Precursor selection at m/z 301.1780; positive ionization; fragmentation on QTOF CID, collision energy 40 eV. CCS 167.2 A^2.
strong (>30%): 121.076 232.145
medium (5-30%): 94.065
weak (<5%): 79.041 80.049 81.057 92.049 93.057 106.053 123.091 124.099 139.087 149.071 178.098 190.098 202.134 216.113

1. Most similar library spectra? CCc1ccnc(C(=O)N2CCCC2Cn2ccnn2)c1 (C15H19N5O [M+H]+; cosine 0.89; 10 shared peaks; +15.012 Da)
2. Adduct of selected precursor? [M+H]+
3. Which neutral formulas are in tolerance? C15H20N6O (+2.9 ppm), C15H28N2S2 (+4.4 ppm), C16H25FO4 (-9.9 ppm); 22 CHNOPSFCl formulas within 10 ppm
4. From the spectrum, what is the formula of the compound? C15H20N6O
5. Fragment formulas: 232.145 C13H18N3O+; 121.076 C7H9N2+; 94.065 C6H8N+
6. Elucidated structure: CN(C)c1ccnc(C(=O)N2CCCC2Cn2ccnn2)c1
